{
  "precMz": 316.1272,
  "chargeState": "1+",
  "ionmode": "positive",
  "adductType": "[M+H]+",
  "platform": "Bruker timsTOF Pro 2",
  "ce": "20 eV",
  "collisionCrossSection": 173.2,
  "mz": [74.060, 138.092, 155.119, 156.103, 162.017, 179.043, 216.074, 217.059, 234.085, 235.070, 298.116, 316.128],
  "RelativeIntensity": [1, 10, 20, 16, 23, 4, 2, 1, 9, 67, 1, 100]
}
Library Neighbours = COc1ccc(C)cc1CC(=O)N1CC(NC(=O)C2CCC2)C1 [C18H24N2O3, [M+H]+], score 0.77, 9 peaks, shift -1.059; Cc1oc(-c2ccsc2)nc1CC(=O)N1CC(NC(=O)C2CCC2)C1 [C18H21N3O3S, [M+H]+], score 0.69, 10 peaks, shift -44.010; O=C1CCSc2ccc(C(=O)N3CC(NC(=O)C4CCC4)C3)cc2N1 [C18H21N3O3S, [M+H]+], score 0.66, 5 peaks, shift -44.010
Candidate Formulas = C14H16F3N3O2 (+1.5 ppm), C13H27Cl2NOS (+2.8 ppm), C12H21F3NO3P (-3.8 ppm), C14H22ClN3OS (+8.6 ppm); 44 CHNOPSFCl formulas within 10 ppm
Formula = C14H16F3N3O2
Fragments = 234.085 C9H11F3N3O+; 179.043 C6H6F3N2O+; 162.017 C6H3F3NO+; 155.119 C8H15N2O+; 138.092 C8H12NO+
Smiles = O=C(NC1CN(C(=O)c2c[nH]c(C(F)(F)F)c2)C1)C1CCC1
